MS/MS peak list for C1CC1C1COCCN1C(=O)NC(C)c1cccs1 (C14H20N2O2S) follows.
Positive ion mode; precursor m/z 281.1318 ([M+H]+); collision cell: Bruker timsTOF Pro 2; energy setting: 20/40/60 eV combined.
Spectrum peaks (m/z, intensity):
77.040 8 C6H5+
87.056 4 C3H7N2O+
111.027 100 C6H7S+
124.077 41 C7H10NO+
128.108 8 C7H14NO+
154.087 16 C8H12NO2+
171.113 20 C8H15N2O2+
197.129 5 C10H17N2O2+
CCS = 162.9
